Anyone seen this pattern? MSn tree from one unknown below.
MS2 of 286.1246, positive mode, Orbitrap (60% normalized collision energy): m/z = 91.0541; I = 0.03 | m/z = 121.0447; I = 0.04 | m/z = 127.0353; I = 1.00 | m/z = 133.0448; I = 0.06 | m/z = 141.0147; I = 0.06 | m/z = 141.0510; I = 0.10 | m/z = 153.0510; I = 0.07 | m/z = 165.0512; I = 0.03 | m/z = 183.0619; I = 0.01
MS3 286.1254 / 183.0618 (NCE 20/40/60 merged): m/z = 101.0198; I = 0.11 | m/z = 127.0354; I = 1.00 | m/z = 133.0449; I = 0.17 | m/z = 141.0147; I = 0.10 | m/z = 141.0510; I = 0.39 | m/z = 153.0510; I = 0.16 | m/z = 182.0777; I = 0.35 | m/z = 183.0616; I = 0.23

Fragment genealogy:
C14H18F2NO3+, minus C4H9NO2 gives C10H9F2O+
Q: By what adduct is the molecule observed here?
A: [M+H]+
Q: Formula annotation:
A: C14H17F2NO3
Q: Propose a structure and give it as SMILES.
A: CCOC(=O)CNC1CCOC1c1ccc(F)c(F)c1
